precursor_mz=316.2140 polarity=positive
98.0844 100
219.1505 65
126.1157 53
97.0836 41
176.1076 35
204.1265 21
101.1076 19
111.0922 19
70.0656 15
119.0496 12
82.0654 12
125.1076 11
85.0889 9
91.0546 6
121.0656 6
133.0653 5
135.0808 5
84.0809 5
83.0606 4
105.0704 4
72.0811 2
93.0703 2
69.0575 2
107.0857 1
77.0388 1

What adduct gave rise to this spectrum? [M+H]+
Formula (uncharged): C17H25N5O
Which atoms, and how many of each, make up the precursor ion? C17H26N5O+
Annotated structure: Cc1nnc(CN2CCN(CCOc3ccccc3)CC2)n1C
State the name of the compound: 1-[(4,5-dimethyl-4H-1,2,4-triazol-3-yl)methyl]-4-(2-phenoxyethyl)piperazine
MS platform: Bruker timsTOF Pro 2
Energy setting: 40 eV
Collision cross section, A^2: 176.1
